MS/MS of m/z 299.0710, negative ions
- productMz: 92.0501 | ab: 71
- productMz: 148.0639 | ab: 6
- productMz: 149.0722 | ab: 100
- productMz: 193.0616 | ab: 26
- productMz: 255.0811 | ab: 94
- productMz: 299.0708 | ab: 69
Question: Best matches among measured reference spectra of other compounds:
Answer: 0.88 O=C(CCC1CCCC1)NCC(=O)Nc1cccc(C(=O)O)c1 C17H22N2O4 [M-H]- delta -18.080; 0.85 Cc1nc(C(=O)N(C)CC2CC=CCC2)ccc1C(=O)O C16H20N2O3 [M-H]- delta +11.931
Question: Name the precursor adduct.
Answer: [M-H]-
Question: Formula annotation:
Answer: C12H16N2O5S
Question: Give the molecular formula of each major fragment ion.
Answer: 255.0811 C11H15N2O3S-; 193.0616 C9H9N2O3-; 149.0722 C8H9N2O-; 148.0639 C8H8N2O-; 92.0501 C6H6N-
Question: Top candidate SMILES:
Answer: OC(=O)CNC(=O)c1ccccc1NS(=O)(=O)CCC
Question: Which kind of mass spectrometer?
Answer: Bruker timsTOF Pro 2
Question: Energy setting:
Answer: 20/40/60 eV combined
Question: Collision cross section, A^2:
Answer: 173.9
